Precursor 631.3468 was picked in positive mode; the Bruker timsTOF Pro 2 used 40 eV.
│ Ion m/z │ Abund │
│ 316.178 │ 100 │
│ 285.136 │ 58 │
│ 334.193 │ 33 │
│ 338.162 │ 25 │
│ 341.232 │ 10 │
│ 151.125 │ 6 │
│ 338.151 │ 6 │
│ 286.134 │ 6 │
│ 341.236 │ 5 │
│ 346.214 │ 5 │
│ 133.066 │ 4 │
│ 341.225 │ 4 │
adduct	[2M+H]+
formula	C16H21N5O2
fragments	316.178 C16H22N5O2+, 285.136 C15H17N4O2+
smiles	c1cc(NC(=O)NC)ccc1NC(=O)c1cnn(CC(C)C)c1
